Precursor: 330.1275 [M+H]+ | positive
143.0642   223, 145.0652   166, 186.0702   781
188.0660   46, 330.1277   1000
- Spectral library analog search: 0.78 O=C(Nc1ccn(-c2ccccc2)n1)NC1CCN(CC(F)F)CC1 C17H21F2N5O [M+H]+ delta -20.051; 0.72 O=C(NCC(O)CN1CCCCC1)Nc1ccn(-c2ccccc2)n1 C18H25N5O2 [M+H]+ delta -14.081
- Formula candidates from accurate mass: C17H19N3O2S (+1.3 ppm), C12H25FNO4PS (-7.2 ppm), C14H20ClF4NO (+9.9 ppm); 53 CHNOPSFCl formulas within 10 ppm
- MolecularFormula: C17H19N3O2S
- Formula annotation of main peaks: 186.0702 C7H12N3OS+, 145.0652 C10H9O+, 143.0642 C6H11N2S+
- Rings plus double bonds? 10
- Putative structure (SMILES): CC(NC(=O)c1snnc1C(C)(C)C)c1cc2ccccc2o1
- MS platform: Bruker timsTOF Pro 2
- CE: 20 eV
- Collision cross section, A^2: 179.9
